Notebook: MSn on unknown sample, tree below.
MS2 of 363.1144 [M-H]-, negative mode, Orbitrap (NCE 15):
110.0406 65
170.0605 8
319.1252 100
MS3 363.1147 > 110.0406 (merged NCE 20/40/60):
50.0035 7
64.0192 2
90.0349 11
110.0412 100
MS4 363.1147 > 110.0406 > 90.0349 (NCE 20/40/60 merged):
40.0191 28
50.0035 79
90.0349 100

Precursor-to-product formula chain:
C21H16FN2O3- -(C15H11NO3)-> C6H5FN- -(FH)-> C6H4N-
FORMULA: C21H17FN2O3
SMILES: c1cc(C(=O)NCC2CN(c3ccc(F)cc3)C(=O)O2)c2ccccc2c1
